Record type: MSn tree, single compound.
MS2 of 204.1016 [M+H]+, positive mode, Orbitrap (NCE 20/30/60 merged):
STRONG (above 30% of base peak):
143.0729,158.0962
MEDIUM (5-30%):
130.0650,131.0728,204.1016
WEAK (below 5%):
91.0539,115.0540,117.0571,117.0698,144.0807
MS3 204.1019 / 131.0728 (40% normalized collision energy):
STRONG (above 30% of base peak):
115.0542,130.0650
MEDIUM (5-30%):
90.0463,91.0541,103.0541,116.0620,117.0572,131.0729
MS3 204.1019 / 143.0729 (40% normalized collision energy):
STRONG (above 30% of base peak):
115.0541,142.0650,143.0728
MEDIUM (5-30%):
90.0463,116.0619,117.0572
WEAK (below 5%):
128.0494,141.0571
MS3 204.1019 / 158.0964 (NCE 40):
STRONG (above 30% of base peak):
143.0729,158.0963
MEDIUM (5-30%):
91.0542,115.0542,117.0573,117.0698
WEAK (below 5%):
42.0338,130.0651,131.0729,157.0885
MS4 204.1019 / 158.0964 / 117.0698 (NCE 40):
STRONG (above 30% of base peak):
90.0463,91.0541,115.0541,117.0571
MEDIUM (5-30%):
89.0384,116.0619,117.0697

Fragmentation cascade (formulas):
C12H14NO2+, minus C3H5O2 gives C9H9N+
C12H14NO2+, minus C2H5O2 gives C10H9N+
C12H14NO2+, minus CH2O2 gives C11H12N+, minus C2H3N gives C9H9+
{"formula": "C12H13NO2", "name": "2-(1-methyl-1H-indol-3-yl)propanoic acid", "smiles": "CC(C(=O)O)c1cn(C)c2ccccc12"}
